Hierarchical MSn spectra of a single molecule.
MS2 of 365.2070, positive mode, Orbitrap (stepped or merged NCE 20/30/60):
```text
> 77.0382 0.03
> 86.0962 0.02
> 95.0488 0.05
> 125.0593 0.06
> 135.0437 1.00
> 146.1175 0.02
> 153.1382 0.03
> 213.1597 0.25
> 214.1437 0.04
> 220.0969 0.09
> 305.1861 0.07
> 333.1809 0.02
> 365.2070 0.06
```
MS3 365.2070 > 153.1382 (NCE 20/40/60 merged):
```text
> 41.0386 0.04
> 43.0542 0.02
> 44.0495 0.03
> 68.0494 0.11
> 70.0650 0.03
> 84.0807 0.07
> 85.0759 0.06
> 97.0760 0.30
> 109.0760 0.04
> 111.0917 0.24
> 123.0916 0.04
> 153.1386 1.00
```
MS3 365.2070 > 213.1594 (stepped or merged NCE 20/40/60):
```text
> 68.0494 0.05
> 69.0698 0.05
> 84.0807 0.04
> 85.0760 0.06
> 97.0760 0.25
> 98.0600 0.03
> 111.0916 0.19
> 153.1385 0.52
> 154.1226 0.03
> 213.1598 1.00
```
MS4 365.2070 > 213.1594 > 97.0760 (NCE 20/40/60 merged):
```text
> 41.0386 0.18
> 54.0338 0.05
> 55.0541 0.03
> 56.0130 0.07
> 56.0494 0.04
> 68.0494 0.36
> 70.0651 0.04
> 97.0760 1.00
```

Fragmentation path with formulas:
C19H29N2O5+ -(C10H12O5)-> C9H17N2+
C19H29N2O5+ -(C8H8O3)-> C11H21N2O2+
{"adduct": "[M+H]+", "formula": "C19H28N2O5", "smiles": "COC(=O)C(CC(C)C)NC(=O)CCCNC(=O)c1ccc(OC)cc1"}
